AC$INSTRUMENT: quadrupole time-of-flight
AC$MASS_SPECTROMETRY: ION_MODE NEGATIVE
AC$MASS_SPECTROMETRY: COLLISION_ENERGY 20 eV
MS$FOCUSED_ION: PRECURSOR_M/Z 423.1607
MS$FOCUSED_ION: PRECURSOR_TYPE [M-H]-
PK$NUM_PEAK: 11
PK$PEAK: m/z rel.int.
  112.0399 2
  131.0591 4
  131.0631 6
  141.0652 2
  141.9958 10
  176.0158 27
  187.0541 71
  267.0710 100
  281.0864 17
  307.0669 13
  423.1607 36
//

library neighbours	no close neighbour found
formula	C21H24N6O2S
precursor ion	C21H23N6O2S-
fragments	307.0669 C16H11N4OS-; 281.0864 C15H13N4S-; 267.0710 C14H11N4S-; 187.0541 C7H11N2O2S-; 141.9958 C5H4NO2S-
rdbe	13
smiles	Cc1ccccc1-n1c(SCC(=O)NC(C)C(=O)N(C)C)nnc1-c1ccncc1
